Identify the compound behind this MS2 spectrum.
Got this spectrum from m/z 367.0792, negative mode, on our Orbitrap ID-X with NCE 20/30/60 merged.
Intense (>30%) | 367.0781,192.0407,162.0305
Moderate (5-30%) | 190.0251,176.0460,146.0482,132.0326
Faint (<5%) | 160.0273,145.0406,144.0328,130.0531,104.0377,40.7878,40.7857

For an [M-H]- ion, the uncharged species has mass 367.0792 + 1.0073 = 368.0865 Da.
Candidates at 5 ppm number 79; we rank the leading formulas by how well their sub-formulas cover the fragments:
C13H16ClF3N4O3 +0.5 ppm, 98%
C14H14F2N6O2S -0.6 ppm, 98%
C11H13ClN10O3 +1.1 ppm, 98%
C16H12N6O5 -1.2 ppm, 98%
C11H12F4N6O4 +2.3 ppm, 98%
Coverage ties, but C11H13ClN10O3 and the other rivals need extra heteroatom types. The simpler C16H12N6O5 is right (-1.2 ppm; RDBE 14).
Reading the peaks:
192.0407 C8H6N3O3-, loss of C8H5N3O2
190.0251 C8H4N3O3-, loss of C8H7N3O2
176.0460 C8H6N3O2-, loss of C8H5N3O3
162.0305 C7H4N3O2-, loss of C9H7N3O3
Everything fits O=[N+]([O-])c1ccc2nc(COCc3nc4ccc([N+](=O)[O-])cc4[nH]3)[nH]c2c1, a C16H12N6O5 molecule.
Chemical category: Organoheterocyclic compounds / Benzimidazoles
